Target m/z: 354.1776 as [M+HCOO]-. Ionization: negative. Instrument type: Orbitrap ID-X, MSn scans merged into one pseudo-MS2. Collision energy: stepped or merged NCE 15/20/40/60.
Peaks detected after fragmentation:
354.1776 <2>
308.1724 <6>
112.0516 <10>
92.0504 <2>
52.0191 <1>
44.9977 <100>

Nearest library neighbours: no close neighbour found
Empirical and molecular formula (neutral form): C14H23N5O3
How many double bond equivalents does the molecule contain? 6
Can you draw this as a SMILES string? C1(NC(=O)N2CCC(n3cc(COC)nn3)C2)CCOCC1
